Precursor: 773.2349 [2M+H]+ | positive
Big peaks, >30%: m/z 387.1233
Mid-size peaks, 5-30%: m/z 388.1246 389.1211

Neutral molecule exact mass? 386.1146. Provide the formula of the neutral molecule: C19H19ClN4O3. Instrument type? Bruker timsTOF Pro 2. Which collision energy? 20 eV. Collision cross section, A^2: 269.8.
